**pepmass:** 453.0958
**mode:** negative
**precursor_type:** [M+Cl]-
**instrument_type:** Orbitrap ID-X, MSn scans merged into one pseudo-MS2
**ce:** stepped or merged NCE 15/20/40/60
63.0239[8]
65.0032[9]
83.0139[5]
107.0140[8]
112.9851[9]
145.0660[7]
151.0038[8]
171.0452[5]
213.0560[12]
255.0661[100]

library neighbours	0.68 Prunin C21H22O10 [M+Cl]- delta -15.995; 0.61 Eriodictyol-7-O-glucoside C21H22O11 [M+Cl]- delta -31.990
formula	C21H22O9
fragments	255.0661 C15H11O4-, 213.0560 C13H9O3-, 65.0032 C4HO-
class	Phenylpropanoids and polyketides / Flavonoids
np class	Shikimates and Phenylpropanoids / Flavonoids / Flavanones
groups	ketone; phenol; alcohol; glycoside; benzene ring
smiles	O=C1CC(c2ccccc2)Oc2cc(OC3OC(CO)C(O)C(O)C3O)cc(O)c21
name	Pinocembrin-7-O-D-glucoside
